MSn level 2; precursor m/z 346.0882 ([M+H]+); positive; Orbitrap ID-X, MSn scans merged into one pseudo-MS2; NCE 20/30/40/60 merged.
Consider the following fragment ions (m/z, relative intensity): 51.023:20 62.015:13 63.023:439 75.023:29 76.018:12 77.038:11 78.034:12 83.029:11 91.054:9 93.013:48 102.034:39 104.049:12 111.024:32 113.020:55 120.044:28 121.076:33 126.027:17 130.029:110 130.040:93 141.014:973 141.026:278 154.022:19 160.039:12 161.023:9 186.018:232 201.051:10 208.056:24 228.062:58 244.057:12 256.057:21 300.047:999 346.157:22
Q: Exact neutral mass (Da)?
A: 345.0813
Q: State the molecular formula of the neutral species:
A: C18H13F2NO4
Q: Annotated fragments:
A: 300.047 C16H8F2NO3+; 228.062 C14H8F2N+; 186.018 C10H4NO3+; 141.014 C7H3F2O+; 130.029 C8H4NO+
Q: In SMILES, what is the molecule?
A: CCOC(=O)c1oc2ccccc2c1NC(=O)c1c(F)cccc1F
